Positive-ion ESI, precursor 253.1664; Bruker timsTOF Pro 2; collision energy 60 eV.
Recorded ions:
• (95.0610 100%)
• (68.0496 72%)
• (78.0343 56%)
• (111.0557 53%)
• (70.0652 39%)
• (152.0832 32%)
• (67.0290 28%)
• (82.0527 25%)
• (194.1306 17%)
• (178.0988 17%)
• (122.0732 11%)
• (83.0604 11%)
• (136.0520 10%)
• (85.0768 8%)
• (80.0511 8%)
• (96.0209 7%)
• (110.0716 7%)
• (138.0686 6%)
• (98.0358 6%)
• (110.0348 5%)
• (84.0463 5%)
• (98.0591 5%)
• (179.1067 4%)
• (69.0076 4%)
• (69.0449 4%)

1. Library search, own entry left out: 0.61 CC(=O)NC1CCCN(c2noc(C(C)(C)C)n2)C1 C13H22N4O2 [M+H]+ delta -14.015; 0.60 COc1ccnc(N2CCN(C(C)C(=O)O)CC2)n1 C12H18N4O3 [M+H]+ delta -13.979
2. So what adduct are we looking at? [M+H]+
3. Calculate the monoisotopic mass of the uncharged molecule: 252.1586
4. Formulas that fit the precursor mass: C12H20N4O2 (+2.0 ppm), C9H21FN4O3 (-2.6 ppm), C7H21ClN8 (+5.4 ppm); 6 CHNOPSFCl formulas within 10 ppm
5. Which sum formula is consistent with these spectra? C12H20N4O2
6. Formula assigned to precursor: C12H21N4O2+
7. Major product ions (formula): 111.0557 C5H7N2O+; 95.0610 C5H7N2+; 78.0343 C5H4N+; 70.0652 C4H8N+; 68.0496 C4H6N+
8. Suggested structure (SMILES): CC(=O)NC1CCN(c2noc(C(C)(C)C)n2)C1
9. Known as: N-[1-(5-tert-butyl-1,2,4-oxadiazol-3-yl)pyrrolidin-3-yl]acetamide
